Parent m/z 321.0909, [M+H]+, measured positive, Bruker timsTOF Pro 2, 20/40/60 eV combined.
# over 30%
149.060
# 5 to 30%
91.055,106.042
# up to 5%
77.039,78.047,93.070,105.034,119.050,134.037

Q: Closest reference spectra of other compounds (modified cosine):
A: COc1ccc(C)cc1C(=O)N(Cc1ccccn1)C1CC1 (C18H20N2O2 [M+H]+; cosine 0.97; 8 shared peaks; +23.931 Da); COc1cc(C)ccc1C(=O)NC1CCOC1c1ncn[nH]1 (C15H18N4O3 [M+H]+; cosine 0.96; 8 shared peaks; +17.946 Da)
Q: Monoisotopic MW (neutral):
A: 320.0831
Q: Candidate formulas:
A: C15H13F5O2 (+0.2 ppm), C15H16N2O4S (+1.7 ppm), C12H17FN2O5S (-1.9 ppm), C11H23F2O2PS2 (-2.8 ppm), C12H15ClF2N4O2 (-4.8 ppm); 78 CHNOPSFCl formulas within 10 ppm
Q: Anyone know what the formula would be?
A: C15H16N2O4S
Q: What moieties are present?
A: carboxylic acid, amide, methoxy, benzene ring, thiazole
Q: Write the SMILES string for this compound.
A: COc1cc(C)ccc1C(=O)NC(C)c1ncc(C(=O)O)s1
Q: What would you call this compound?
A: 2-{1-[(2-methoxy-4-methylphenyl)formamido]ethyl}-1,3-thiazole-5-carboxylic acid
